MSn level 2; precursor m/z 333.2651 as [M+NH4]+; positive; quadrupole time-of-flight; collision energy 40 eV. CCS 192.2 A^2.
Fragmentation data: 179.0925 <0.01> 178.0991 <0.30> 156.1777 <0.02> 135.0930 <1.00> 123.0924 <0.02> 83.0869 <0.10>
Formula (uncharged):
C19H29N3O
What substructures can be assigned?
amide; tertiary amine; aniline nitrogen; benzene ring; piperazine
Deduced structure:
CC(=O)N1CCN(Cc2ccc(NC(C)CC3CC3)cc2)CC1
